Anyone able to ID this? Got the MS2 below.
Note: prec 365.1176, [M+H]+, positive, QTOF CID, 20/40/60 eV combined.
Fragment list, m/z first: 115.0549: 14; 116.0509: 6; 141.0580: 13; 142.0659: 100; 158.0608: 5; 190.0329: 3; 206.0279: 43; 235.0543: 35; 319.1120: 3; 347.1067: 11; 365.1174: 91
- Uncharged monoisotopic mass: 364.1093
- Ion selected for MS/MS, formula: C17H21N2O5S+
- Annotated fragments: 235.0543 C11H11N2O2S+, 206.0279 C10H8NO2S+, 142.0659 C10H8N+
- What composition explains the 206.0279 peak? C10H8NO2S+
- What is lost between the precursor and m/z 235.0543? C6H10O3
- What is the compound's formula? C17H20N2O5S
- Unsaturation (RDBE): 9
- Groups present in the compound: carboxylic acid; sulfonamide; benzene ring; pyridine
- Enter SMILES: Cc1ccc2cccnc2c1S(=O)(=O)NCC1(C(=O)O)CCOCC1
